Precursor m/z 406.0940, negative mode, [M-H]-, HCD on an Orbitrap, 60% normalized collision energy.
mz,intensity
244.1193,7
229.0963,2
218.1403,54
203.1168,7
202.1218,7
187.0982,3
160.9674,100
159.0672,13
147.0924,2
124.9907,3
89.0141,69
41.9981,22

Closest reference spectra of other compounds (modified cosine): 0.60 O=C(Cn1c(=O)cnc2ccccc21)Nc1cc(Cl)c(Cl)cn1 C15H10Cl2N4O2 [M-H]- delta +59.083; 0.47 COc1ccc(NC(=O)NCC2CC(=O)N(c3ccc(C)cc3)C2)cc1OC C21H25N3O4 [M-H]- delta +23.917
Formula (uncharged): C17H19Cl2N7O
The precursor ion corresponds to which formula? C17H18Cl2N7O-
Characteristic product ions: 41.9981 = cyanate
Functional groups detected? urea; pyridine; pyrazole; aryl chloride
What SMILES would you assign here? Cc1nn(C)c2nc(NNC(=O)Nc3cc(Cl)nc(Cl)c3)cc(C(C)C)c12
